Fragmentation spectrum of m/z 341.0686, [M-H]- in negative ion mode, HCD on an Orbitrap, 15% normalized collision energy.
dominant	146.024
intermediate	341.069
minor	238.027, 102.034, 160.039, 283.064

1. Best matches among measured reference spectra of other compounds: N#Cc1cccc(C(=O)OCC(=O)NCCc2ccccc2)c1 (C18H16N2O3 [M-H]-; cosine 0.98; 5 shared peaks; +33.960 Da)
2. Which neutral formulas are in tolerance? C16H19FO3S2 (-0.3 ppm), C17H15N2O4P (-3.1 ppm), C11H19F5O2S2 (+3.5 ppm), C18H15ClN2O3 (-3.6 ppm), C15H18O7S (-4.2 ppm); 50 CHNOPSFCl formulas within 5 ppm
3. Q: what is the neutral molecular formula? C18H15ClN2O3
4. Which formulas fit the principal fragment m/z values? 238.027 C11H9ClNO3-; 146.024 C8H4NO2-; 102.034 C7H4N-
5. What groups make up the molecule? ester, amide, nitrile, benzene ring, aryl chloride
6. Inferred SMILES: N#Cc1ccc(C(=O)OCC(=O)NCCc2ccc(Cl)cc2)cc1
7. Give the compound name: {[2-(4-chlorophenyl)ethyl]carbamoyl}methyl 4-cyanobenzoate
